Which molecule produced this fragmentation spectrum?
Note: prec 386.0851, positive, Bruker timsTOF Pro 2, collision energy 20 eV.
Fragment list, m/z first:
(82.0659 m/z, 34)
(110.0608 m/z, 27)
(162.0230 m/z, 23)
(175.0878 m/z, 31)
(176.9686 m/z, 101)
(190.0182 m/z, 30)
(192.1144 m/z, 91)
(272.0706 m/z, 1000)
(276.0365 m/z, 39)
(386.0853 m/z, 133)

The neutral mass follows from [M+H]+ as 386.0851 - 1.0073 = 385.0778 Da.
Elemental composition C15H19N3O5S2 (+3.1 ppm, RDBE 8), picked from 162 formulas within 10 ppm.
Fragments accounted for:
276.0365 C10H14NO4S2+, loss of C5H6N2O
272.0706 C10H14N3O4S+, loss of C5H6OS
192.1144 C10H14N3O+, loss of C5H6O4S2
176.9686 C5H5O3S2+, loss of C10H15N3O2
82.0659 C5H8N+, loss of C10H12N2O5S2
The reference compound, S(=O)(=O)(NCC1CCC(c2nc(C3CC3)no2)O1)c1sccc1OC, has the formula C15H19N3O5S2.
